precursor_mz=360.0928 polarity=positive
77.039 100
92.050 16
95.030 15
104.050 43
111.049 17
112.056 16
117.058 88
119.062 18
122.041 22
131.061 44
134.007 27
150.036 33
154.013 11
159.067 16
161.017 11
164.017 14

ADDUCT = [M+H]+
CANDIDATE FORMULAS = C16H14FN5O2S (+0.8 ppm), C11H15ClFN9S (+3.2 ppm), C11H23ClN3O4PS (+5.5 ppm); 107 CHNOPSFCl formulas within 10 ppm
FORMULA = C16H14FN5O2S
SMILES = O=C(CS(=O)Cc1nnnn1-c1ccccc1)Nc1cccc(F)c1
INSTRUMENT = Bruker timsTOF Pro 2
COLLISION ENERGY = 60 eV
CCS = 178.6
